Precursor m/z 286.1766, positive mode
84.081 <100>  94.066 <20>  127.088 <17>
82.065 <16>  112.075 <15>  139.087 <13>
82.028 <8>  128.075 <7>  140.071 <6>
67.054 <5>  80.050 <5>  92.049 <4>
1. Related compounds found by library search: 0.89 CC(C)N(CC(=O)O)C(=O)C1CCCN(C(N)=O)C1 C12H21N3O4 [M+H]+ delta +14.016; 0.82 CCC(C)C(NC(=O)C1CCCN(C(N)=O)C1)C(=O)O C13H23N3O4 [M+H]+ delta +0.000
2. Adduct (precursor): [M+H]+
3. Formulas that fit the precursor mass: C13H23N3O4 (+1.6 ppm), C10H24FN3O5 (-2.4 ppm), C14H19N7 (-3.1 ppm), C13H26ClF2NO (+7.8 ppm), C12H26F2NO2P (+8.4 ppm); 12 CHNOPSFCl formulas within 10 ppm
4. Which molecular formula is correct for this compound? C13H23N3O4
5. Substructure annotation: carboxylic acid; amide; urea; piperidine
6. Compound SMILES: CC(C)CC(NC(=O)C1CCCN(C(N)=O)C1)C(=O)O
7. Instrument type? Bruker timsTOF Pro 2
8. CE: 60 eV
9. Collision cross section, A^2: 167.4
